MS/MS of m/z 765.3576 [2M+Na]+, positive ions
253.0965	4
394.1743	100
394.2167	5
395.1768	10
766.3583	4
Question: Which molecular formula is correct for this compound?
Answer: C20H25N3O4
Question: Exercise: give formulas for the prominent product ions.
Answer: 394.1743 C20H25N3NaO4+; 253.0965 C15H13N2O2+
Question: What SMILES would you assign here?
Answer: Cc1cc(C)n(Cc2cccc(C(=O)N(CC(=O)O)C3CCOCC3)c2)n1
Question: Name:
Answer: 2-(1-{3-[(3,5-dimethyl-1H-pyrazol-1-yl)methyl]phenyl}-N-(oxan-4-yl)formamido)acetic acid
Question: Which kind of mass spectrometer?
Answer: Bruker timsTOF Pro 2
Question: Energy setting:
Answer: 20 eV
Question: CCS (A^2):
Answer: 258.4
